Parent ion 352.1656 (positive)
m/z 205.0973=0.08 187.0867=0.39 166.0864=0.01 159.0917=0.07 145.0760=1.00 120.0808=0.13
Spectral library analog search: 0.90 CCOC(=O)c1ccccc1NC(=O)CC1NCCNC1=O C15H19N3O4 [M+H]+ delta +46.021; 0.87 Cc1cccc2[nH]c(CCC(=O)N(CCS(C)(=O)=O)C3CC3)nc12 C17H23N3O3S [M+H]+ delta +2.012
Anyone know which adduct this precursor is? [M+H]+
Neutral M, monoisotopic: 351.1583
Which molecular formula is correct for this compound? C20H21N3O3
For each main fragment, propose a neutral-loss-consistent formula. 187.0867 C11H11N2O+; 159.0917 C10H11N2+; 145.0760 C9H9N2+; 120.0808 C8H10N+
Which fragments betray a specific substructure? 120.0808 = phenylalanine immonium
In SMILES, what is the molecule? Cn1cnc2cc(CCC(=O)NC(Cc3ccccc3)C(=O)O)ccc21
MS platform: Orbitrap ID-X
Energy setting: 45% (normalized)
